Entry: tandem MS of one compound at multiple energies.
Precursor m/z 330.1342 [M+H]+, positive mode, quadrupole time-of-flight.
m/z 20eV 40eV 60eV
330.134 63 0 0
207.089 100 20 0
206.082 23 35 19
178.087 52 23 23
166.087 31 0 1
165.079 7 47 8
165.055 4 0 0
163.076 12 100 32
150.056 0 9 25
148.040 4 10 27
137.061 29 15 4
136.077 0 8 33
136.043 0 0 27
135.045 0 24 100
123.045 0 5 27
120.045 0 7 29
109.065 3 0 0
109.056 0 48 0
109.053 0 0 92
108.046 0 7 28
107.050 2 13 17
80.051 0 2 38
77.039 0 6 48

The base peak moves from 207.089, C11H13NO3+, at the lowest energy to 135.045, C8H7O2+, at the highest.
- What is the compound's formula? C18H19NO5
- SMILES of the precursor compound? N(C(=O)COc1ccc(OC)cc1)c1ccc2c(c1)OCCCO2
- Title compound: N-(3,4-dihydro-2H-1,5-benzodioxepin-7-yl)-2-(4-methoxyphenoxy)acetamide
